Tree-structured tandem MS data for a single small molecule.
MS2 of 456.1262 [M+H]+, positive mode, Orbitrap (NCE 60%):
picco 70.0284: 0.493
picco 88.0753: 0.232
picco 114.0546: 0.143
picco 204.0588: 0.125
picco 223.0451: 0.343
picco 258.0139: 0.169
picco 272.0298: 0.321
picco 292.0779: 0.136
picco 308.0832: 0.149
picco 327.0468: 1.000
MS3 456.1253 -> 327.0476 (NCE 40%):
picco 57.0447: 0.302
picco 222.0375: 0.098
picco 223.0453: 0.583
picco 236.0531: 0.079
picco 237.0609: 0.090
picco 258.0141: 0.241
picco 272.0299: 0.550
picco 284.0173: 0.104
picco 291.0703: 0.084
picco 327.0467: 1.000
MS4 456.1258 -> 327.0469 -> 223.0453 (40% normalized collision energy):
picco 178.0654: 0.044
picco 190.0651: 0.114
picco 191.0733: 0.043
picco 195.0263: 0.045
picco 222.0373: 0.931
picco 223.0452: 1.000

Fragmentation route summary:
C22H23ClN5O2S+ -(C6H11NO2)-> C16H12ClN4S+ -(C2H3ClN3)-> C14H9NS+
Question: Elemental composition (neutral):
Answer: C22H22ClN5O2S
Question: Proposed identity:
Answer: Apafant
Question: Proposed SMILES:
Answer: c1(C2=NCc3nnc(C)n3-c3sc(CCC(=O)N4CCOCC4)cc32)ccccc1Cl
